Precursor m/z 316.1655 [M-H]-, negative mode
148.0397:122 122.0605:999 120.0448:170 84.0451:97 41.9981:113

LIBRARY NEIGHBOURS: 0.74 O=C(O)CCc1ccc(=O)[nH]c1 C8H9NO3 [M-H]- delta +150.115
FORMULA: C17H23N3O3
DIAGNOSTIC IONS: 41.9981 = cyanate
SMILES: O=C(NCc1cccc(O)c1)NC1CCN(C(=O)C2CC2)CC1
INSTRUMENT: Orbitrap ID-X
COLLISION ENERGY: NCE 45%
